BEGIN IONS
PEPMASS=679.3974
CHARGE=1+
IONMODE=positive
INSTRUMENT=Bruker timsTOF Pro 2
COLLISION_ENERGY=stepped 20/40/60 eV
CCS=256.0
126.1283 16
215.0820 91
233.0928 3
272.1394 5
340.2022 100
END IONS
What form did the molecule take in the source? [2M+H]+
Which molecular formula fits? C20H25N3O2
Note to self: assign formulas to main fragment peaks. 340.2022 C20H26N3O2+, 272.1394 C15H18N3O2+, 215.0820 C12H11N2O2+, 126.1283 C8H16N+
Which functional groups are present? amide, methoxy, benzene ring, imidazole
What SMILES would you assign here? COc1cccc(-c2nc(C(=O)N(C3CCCC3)C3CC3)c(C)[nH]2)c1
Which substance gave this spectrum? N-cyclopentyl-N-cyclopropyl-2-(3-methoxyphenyl)-5-methyl-1H-imidazole-4-carboxamide
